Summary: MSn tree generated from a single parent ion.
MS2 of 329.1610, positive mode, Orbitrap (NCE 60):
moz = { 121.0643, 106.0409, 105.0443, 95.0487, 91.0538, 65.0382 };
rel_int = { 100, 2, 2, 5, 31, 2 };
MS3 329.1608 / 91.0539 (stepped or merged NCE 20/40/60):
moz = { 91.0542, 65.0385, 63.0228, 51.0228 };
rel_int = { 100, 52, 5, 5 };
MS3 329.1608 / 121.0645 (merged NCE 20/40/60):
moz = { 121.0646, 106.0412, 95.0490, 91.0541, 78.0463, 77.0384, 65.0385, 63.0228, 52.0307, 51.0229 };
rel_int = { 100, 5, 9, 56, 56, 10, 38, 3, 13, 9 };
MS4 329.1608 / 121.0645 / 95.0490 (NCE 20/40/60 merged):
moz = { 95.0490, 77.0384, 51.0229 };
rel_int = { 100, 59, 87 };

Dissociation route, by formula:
C17H21N4O3+, minus C10H14N4O3 gives C7H7+
C17H21N4O3+, minus C9H12N4O2 gives C8H9O+, minus C2H2 gives C6H7O+
Precursor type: [M+H]+
What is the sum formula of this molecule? C17H20N4O3
Suggested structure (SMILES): COc1cccc(CNC(=O)c2cc(N3CCOCC3)ncn2)c1
